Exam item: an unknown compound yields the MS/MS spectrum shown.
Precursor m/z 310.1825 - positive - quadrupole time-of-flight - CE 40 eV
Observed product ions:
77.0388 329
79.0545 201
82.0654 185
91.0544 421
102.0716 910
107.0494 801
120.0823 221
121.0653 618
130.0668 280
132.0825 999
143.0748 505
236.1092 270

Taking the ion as [M+H]+, the neutral mass is 310.1825 - 1.0073 = 309.1752 Da.
My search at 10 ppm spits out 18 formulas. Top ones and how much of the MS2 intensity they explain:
C10H24FN7OS +1.7 ppm, 62%
C17H24FNO3 +3.9 ppm, 100%
C12H25ClFN5O +6.7 ppm, 59%
C11H25FN5O2P +7.2 ppm, 62%
C10H21F2N7O2 +8.9 ppm, 62%
Taking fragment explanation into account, C17H24FNO3 ranks highest (+3.9 ppm; RDBE 6).
Breaking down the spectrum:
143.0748 C7H10FNO+, loss of C10H15O2
132.0825 C6H11FNO+, loss of C11H14O2
130.0668 C6H9FNO+, loss of C11H16O2
107.0494 C7H7O+, loss of C10H18FNO2
102.0716 C5H9FN+, loss of C12H16O3
91.0544 C7H7+, loss of C10H18FNO3
77.0388 C6H5+, loss of C11H20FNO3; phenyl
Everything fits CC(C)(C)c1ccccc1OCC(=O)N1CC(F)CC1CO, a C17H24FNO3 molecule.
